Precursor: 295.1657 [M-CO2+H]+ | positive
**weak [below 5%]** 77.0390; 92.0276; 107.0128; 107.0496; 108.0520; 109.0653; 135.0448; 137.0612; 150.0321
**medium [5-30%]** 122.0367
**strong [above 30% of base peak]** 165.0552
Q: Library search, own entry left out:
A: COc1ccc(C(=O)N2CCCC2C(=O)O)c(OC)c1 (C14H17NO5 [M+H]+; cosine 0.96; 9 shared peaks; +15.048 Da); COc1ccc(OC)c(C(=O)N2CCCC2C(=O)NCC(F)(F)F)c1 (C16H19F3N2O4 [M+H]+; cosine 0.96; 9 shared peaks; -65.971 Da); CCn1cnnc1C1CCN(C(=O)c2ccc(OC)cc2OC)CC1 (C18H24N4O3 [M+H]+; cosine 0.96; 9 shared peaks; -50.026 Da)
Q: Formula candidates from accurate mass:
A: C16H22N2O6 (+1.4 ppm), C17H18N6O2 (-2.6 ppm), C14H27FN2O2S2 (-4.6 ppm); 52 CHNOPSFCl formulas within 10 ppm
Q: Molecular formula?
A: C16H22N2O6
Q: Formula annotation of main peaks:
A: 165.0552 C9H9O3+; 122.0367 C7H6O2+; 77.0390 C6H5+
Q: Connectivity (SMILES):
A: COc1ccc(C(=O)N2CC(O)C(N(C)CC(=O)O)C2)c(OC)c1
Q: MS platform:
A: Bruker timsTOF Pro 2
Q: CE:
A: 40 eV
Q: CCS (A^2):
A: 167.8
